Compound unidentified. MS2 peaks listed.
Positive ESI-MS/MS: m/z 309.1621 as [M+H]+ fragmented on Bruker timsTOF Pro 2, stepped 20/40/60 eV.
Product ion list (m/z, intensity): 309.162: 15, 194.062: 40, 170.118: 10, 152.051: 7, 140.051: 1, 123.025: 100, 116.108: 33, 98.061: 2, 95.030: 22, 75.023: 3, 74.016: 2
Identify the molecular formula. C16H21FN2O3. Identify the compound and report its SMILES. CC1CCOCCN1C(=O)CCNC(=O)c1ccc(F)cc1.
